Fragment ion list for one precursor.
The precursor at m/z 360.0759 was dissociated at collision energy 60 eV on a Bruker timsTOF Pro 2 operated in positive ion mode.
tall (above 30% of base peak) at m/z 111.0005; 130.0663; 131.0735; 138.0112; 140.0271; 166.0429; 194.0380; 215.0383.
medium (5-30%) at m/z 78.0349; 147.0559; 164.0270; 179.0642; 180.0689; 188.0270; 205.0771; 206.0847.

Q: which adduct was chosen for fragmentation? [M+H]+
Fragmentation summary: 194.0380 C10H9ClNO+, 166.0429 C9H9ClN+, 140.0271 C7H7ClN+, 138.0112 C7H5ClN+, 130.0663 C9H8N+
State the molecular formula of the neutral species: C17H14ClN3O4
What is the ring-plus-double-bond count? 12
Any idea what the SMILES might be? O=C(NC1CCN(c2cccc(Cl)c2)C1=O)c1ccc(C(=O)O)nc1
